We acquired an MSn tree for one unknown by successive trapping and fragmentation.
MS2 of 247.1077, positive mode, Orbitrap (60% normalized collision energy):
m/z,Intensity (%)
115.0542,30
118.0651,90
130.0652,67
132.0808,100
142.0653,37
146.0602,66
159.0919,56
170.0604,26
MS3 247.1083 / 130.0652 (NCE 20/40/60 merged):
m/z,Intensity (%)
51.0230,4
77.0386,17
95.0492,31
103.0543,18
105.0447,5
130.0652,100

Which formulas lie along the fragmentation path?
C13H15N2O3+, minus C4H7NO3 gives C9H8N+
- Ion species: [M+H]+
- Molecular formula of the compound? C13H14N2O3
- Compound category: Organic acids and derivatives > Carboxylic acids and derivatives > Amino acids, peptides, and analogues
- 2D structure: CC(=O)NC(Cc1c[nH]c2ccccc12)C(=O)O
- Compound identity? N-Acetyl-L-tryptophan
